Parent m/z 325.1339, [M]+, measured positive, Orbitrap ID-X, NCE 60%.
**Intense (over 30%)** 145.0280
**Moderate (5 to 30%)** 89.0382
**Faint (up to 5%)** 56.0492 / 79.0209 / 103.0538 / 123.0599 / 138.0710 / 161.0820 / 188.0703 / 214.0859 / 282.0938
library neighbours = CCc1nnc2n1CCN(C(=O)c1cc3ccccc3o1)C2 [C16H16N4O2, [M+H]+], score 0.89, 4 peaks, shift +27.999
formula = C17H16FN5O
fragments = 145.0280 C7H3N3O+
rdbe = 12
smiles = O=C(NCCc1ccc(F)cc1)c1ccc2nnc(C3CC3)n2n1
